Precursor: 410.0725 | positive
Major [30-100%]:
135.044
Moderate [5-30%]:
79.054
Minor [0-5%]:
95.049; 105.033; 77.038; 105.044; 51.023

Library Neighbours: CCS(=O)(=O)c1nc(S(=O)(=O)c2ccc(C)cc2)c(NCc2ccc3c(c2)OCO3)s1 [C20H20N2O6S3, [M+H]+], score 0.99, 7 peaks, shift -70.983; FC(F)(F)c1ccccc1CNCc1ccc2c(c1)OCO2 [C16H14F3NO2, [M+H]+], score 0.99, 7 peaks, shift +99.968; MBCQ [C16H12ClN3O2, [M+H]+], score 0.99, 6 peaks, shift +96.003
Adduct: [M+H]+
Candidate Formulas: C18H19NO6S2 (-0.4 ppm), C14H15F4N5OS2 (-0.5 ppm), C17H9F2N9S (-4.3 ppm); 118 CHNOPSFCl formulas within 5 ppm
Formula: C18H19NO6S2
Groups: sulfone; secondary amine; benzene ring
Smiles: O1COc2ccc(CNC3CS(=O)(=O)CC3S(=O)(=O)c3ccccc3)cc21
Instrument: Orbitrap ID-X
Collision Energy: stepped or merged NCE 15/20/45/60
